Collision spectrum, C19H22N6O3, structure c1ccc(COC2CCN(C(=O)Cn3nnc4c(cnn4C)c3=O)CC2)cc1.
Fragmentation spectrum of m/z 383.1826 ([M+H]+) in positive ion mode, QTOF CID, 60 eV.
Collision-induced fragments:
Product m/z I           Annotation
91.0548     100         C7H7+
109.0405    24
82.0299     10          C4H4NO+
164.0575    6           C6H6N5O+
81.0221     6
136.0517    3
108.0570    3
81.0463     2
79.0299     2
